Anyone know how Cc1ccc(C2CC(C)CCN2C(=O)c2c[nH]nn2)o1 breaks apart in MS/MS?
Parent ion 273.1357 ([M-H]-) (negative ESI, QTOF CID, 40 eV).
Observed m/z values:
above 30% of base peak: m/z 136.1135 178.1234
5-30%: m/z 68.0246 107.0472 136.0515 162.0935 176.1078 204.1136
below 5%: m/z 109.0667 111.0308 134.0617 146.0633 185.0834 188.0821 204.1066 213.1149 231.1208 246.1280 273.1349
CCS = 171.7
